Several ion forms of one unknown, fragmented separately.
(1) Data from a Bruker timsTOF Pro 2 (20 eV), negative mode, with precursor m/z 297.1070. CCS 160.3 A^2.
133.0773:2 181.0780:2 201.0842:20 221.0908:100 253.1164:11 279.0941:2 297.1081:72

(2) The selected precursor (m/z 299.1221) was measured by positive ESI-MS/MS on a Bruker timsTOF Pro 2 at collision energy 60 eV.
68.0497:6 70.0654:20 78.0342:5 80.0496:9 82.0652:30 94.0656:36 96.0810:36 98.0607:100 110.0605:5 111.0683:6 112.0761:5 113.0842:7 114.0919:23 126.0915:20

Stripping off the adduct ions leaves 298.1143 from 297.1070 as [M-H]-, 298.1148 from 299.1221 as [M+H]+.
Question: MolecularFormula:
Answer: C11H17F3N2O4
Question: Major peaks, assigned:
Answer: from the [M-H]- precursor, 253.1164 C10H16F3N2O2-; 221.0908 C9H12F3N2O-; 201.0842 C9H11F2N2O-
Question: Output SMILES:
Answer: COCC1(C(=O)O)CCCN1CC(=O)NCC(F)(F)F
Question: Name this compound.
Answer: 2-(methoxymethyl)-1-{[(2,2,2-trifluoroethyl)carbamoyl]methyl}pyrrolidine-2-carboxylic acid
